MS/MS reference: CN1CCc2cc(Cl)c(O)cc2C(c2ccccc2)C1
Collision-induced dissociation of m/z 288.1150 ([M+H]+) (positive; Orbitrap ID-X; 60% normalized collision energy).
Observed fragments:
42.0339 / 3 <C2H4N+>; 44.0495 / 53 <C2H6N+>; 58.0651 / 5 <C3H8N+>; 65.0385 / 3 <C5H5+>; 70.0651 / 2 <C4H8N+>; 91.0541 / 100 <C7H7+>; 103.0542 / 2 <C8H7+>; 105.0698 / 13 <C8H9+>; 115.0541 / 7 <C9H7+>; 129.0698 / 5 <C10H9+>; 131.0491 / 3 <C9H7O+>; 141.0101 / 10 <C7H6ClO+>; 143.0491 / 3 <C10H7O+>; 144.0569 / 15; 155.0257 / 7 <C8H8ClO+>; 160.0756 / 3 <C10H10NO+>; 179.0260 / 6 <C10H8ClO+>; 196.0523 / 4 <C10H11ClNO+>; 207.0806 / 7 <C15H11O+>; 222.1041 / 5
